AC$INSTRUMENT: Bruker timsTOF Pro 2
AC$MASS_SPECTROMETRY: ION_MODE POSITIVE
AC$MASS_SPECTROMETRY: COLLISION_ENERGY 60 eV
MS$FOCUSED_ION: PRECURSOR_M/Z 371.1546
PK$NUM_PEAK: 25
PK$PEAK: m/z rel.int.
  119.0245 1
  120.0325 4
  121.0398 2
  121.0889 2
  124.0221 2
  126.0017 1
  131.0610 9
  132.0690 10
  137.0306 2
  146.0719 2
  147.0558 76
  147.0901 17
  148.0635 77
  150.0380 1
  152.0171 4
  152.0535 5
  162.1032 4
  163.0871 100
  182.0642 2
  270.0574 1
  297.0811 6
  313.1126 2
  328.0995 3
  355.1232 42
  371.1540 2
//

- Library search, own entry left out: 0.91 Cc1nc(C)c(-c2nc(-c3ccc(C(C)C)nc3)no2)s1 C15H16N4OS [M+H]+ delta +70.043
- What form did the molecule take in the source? [M+H]+
- Elemental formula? C19H22N4O2S
- SMILES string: Cc1nc(C2CCCOC2)sc1-c1nc(-c2ccc(C(C)C)nc2)no1
